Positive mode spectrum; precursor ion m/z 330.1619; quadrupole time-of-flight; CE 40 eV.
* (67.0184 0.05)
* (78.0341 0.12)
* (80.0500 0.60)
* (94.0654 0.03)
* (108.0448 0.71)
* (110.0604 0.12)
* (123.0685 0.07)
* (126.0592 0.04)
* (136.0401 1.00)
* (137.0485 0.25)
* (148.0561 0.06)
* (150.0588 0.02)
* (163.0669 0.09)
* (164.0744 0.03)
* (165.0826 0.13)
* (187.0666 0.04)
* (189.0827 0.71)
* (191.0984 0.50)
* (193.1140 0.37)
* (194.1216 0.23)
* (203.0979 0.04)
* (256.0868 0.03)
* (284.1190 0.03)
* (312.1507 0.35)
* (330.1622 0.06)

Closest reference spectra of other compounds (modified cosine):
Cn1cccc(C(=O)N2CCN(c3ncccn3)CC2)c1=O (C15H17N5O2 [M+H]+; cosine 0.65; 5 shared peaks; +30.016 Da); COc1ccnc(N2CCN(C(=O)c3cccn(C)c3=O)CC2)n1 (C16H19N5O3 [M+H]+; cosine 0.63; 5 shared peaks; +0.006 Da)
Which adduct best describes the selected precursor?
[M+H]+
Predicted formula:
C18H20FN3O2
Q: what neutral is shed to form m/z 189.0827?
C7H11NO2
Connectivity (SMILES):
Cn1ccc(C(=O)Nc2cc(F)ccc2N2CCCCC2)cc1=O
